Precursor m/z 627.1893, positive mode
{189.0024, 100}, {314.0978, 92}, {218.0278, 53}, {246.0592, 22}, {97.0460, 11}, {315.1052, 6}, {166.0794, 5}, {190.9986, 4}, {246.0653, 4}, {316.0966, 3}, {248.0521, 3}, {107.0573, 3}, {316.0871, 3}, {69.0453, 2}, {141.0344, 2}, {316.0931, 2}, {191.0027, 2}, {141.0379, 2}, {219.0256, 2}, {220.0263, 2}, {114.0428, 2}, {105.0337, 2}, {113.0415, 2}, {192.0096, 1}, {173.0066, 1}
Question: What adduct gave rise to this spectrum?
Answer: [2M+H]+
Question: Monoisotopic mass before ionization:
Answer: 313.0896
Question: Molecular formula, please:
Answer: C13H16FN3O3S
Question: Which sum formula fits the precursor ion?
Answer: C26H33F2N6O6S2+
Question: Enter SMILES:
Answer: COc1ccc(F)cc1S(=O)(=O)NCCCn1ccnc1
Question: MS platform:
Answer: Bruker timsTOF Pro 2
Question: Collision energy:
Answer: 60 eV
Question: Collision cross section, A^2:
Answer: 233.4
